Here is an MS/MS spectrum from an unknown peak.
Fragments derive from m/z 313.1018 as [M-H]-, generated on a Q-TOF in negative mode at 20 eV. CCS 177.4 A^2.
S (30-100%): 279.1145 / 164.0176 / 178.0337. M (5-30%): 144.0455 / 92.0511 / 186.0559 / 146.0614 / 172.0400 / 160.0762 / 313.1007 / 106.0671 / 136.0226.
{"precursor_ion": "C17H17N2O2S-", "formula": "C17H18N2O2S", "smiles": "Cc1ccc(NC(=O)CSCC(=O)Nc2ccccc2)cc1", "name": "N-(4-methylphenyl)-2-{[(phenylcarbamoyl)methyl]sulfanyl}acetamide"}
